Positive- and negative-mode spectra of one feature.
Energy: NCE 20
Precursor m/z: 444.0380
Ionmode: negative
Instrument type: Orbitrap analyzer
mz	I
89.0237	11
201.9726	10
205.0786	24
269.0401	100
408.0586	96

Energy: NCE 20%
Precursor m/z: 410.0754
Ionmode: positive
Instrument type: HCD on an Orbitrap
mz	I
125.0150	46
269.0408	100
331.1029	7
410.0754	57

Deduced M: 409.0686 from 444.0380 as [M+Cl]-, 409.0681 from 410.0754 as [M+H]+.
Which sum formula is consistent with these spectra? C18H20ClN3O2S2
Assign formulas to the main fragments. from the [M+Cl]- precursor, 201.9726 C7H5ClNO2S-
Exam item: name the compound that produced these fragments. N-[(4-CHLOROPHENYL)METHYL]-4-(3,4-DIMETHYL-1H-PYRAZOL-5-YL)-2,5-DIMETHYLTHIOPHENE-3-SULFONAMIDE
In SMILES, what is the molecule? Cc1[nH]nc(-c2c(C)sc(C)c2S(=O)(=O)NCc2ccc(Cl)cc2)c1C
